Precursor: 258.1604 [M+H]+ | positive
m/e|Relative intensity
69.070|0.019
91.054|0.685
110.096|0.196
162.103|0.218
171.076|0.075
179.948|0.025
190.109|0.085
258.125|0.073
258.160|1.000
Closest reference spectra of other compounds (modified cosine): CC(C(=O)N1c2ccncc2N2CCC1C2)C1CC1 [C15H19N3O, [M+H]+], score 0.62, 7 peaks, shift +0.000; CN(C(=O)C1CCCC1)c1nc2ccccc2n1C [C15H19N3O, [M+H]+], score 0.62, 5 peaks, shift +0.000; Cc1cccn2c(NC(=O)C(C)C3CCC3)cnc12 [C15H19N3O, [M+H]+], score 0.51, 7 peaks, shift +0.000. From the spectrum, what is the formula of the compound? C15H19N3O. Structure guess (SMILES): c1ccc(CNc2nnc(CC3CCCC3)o2)cc1. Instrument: Orbitrap ID-X. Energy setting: NCE 20.
